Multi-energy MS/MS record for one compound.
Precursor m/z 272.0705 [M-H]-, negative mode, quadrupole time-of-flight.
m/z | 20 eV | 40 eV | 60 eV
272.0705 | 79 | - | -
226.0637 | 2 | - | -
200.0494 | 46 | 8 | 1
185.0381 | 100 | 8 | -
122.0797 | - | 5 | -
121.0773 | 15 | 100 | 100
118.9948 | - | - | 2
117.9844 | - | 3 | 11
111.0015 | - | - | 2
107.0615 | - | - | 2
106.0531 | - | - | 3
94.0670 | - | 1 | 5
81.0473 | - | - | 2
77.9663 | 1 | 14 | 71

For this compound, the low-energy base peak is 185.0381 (C7H9N2O2S-) and the high-energy base peak is 121.0773 (C7H9N2-).
FRAGMENTS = 200.0494 C7H10N3O2S-, 185.0381 C7H9N2O2S-, 121.0773 C7H9N2-, 77.9663 NO2S-
FORMULA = C10H15N3O4S
SMILES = c1nn(CC2CC2)cc1S(=O)(=O)NC(C)C(=O)O
